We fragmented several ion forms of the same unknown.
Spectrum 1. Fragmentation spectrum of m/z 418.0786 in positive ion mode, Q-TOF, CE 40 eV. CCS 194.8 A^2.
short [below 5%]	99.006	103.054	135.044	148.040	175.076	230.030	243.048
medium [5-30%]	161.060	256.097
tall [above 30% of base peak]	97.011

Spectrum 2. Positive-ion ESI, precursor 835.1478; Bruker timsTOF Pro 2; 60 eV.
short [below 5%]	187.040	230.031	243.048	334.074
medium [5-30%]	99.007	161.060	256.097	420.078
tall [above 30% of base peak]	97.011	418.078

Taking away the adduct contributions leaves 417.0713 from 418.0786 as [M+H]+, 417.0703 from 835.1478 as [2M+H]+.
Elemental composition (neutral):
C20H19NO5S2
Assign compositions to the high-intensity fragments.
from the [M+H]+ precursor, 256.097 C15H14NO3+; 161.060 C10H9O2+; 97.011 C5H5S+
Elucidated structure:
c1ccsc1CN(C(=O)c1cc(=O)c2ccc(C)cc2o1)C1CCS(=O)(=O)C1
